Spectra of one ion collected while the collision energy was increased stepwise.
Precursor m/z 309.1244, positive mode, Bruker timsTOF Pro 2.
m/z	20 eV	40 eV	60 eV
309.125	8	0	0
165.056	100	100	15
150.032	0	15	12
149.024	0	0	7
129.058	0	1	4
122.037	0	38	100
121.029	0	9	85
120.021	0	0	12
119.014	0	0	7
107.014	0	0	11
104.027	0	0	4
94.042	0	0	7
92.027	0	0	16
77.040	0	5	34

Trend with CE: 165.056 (C9H9O3+) dominant early, 122.037 (C7H6O2+) dominant late.
1. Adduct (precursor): [M+H]+
2. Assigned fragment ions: 165.056 C9H9O3+; 122.037 C7H6O2+; 121.029 C7H5O2+; 120.021 C7H4O2+; 92.027 C6H4O+; 77.040 C6H5+
3. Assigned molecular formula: C18H16N2O3
4. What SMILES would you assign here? COc1cccc(C(=O)Nc2cccc3cccnc23)c1OC
